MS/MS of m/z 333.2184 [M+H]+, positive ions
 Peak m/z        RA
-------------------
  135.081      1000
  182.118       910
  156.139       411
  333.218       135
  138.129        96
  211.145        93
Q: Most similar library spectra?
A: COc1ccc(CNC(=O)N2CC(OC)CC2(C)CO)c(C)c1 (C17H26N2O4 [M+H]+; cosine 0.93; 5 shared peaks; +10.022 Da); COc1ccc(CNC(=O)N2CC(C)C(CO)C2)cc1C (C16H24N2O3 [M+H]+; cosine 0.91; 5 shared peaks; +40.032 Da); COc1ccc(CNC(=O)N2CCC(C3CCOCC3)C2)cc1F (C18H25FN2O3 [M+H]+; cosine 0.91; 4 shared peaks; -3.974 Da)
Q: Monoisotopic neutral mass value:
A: 332.2100
Q: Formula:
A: C19H28N2O3
Q: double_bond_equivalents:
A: 7
Q: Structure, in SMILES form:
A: COc1ccc(CNC(=O)N2CCC(C3CCCO3)CC2)cc1C
Q: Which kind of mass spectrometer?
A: Bruker timsTOF Pro 2
Q: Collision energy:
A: 20 eV
Q: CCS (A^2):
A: 187.5
